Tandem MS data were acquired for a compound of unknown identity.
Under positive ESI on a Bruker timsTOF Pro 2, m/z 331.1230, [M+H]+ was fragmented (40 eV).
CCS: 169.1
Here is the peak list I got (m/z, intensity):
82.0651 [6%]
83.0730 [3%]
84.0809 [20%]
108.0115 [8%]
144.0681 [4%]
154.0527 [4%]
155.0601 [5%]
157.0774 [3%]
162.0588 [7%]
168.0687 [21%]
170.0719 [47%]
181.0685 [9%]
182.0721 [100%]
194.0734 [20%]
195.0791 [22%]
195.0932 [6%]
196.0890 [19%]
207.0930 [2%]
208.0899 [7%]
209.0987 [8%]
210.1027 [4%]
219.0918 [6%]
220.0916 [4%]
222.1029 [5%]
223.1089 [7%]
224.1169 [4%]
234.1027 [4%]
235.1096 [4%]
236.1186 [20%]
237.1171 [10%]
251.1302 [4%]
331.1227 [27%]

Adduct [M+H]+ -> M = 331.1230 - 1.0073 = 330.1157 Da
Accurate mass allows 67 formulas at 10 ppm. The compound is C16H18N4O2S (+2.0 ppm, 10 rings plus double bonds).
Peak-by-peak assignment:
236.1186 C15H14N3+, loss of CH5NO2S
182.0721 C11H8N3+, loss of C5H11NO2S
170.0719 C10H8N3+, loss of C6H11NO2S
168.0687 C11H8N2+, loss of C5H11N2O2S
84.0809 C5H10N+, loss of C11H9N3O2S; tetrahydropyridinium (piperidine type)
Confirmed: CS(=O)(=O)NC1CCCN(c2c(C#N)cnc3ccccc23)C1 (C16H18N4O2S).
Isomers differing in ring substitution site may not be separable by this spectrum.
